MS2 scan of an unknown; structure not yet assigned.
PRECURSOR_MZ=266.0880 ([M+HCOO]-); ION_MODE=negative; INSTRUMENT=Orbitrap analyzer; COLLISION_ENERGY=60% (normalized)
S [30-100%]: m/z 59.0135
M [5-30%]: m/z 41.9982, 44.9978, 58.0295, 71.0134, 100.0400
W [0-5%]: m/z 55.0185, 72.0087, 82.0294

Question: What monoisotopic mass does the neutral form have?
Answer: 221.0899
Question: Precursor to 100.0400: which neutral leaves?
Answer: C5H10O6
Question: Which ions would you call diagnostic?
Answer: 59.0135 = acetate or sugar cross-ring ion; 41.9982 = cyanate
Question: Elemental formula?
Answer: C8H15NO6
Question: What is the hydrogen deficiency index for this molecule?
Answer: 2
Question: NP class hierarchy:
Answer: Carbohydrates / Aminosugars and aminoglycosides
Question: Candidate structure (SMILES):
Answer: CC(=O)NC1C(O)OC(CO)C(O)C1O
Question: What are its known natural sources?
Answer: Homo sapiens, Escherichia coli, Caenorhabditis elegans
